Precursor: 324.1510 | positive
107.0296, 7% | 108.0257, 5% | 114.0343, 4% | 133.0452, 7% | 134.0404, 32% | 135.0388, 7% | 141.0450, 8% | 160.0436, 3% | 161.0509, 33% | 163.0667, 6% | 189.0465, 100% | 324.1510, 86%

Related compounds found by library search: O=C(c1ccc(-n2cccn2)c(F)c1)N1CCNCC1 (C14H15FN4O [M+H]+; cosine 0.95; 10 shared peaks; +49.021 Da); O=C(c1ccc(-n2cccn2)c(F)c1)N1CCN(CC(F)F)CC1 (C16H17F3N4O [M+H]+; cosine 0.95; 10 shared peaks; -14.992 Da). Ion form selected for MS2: [M+H]+. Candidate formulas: C19H18FN3O (+1.0 ppm), C11H22FN5O3S (+3.0 ppm), C12H15F2N9 (+5.8 ppm), C14H21N5O2S (+6.6 ppm), C14H24F2NO3P (-7.6 ppm); 36 CHNOPSFCl formulas within 10 ppm. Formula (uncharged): C19H18FN3O. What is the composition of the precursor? C19H19FN3O+. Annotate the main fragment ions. 189.0465 C10H6FN2O+, 161.0509 C9H6FN2+, 141.0450 C9H5N2+. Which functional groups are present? amide; benzene ring; pyrazole; aryl fluoride. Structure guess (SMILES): CCc1cccc(C)c1NC(=O)c1ccc(-n2cccn2)c(F)c1. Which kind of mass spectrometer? Bruker timsTOF Pro 2. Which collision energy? 20/40/60 eV combined. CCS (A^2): 257.8.
